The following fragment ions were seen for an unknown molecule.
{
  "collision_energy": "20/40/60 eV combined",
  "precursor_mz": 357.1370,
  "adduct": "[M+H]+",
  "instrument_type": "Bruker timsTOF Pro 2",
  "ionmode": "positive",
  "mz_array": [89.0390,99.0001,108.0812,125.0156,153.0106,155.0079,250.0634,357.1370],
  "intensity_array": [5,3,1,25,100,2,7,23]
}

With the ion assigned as [M+H]+, the free molecule has mass 357.1370 - 1.0073 = 356.1297.
81 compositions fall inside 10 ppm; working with C20H21ClN2O2 (+1.6 ppm; RDBE 11).
Proposed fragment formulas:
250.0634 C13H13ClNO2+, loss of C7H9N
153.0106 C8H6ClO+, loss of C12H16N2O
125.0156 C7H6Cl+, loss of C13H16N2O2; chlorobenzyl
89.0390 C7H5+, loss of C13H17ClN2O2
Matched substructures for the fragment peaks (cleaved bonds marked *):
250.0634 *C(=O)C1CCN(C(=O)c2ccc(C)cc2Cl)C1
153.0106 *C(=O)c1ccc(C)cc1Cl
125.0156 *c1ccc(C)cc1Cl
89.0390 *c1ccc(C)cc1*
Structure: Cc1ccc(C(=O)N2CCC(C(=O)N(C)c3ccccc3)C2)c(Cl)c1 (C20H21ClN2O2).
